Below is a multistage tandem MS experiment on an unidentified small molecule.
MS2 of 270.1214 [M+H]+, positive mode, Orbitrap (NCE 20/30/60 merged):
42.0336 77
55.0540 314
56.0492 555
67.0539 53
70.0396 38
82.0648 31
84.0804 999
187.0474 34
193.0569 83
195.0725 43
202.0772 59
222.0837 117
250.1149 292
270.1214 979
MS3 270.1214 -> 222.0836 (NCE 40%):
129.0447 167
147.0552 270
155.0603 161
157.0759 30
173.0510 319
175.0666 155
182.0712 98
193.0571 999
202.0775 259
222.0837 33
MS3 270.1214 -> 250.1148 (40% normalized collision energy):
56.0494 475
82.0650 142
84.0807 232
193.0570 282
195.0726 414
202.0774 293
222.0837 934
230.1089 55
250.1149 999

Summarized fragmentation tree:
C13H15F3N3+ -(C2H5F)-> C11H10F2N3+
C13H15F3N3+ -(FH)-> C13H14F2N3+
Deduce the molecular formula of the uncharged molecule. C13H14F3N3
In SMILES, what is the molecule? C1CC(n2c(C(F)(F)F)nc3ccccc32)CCN1
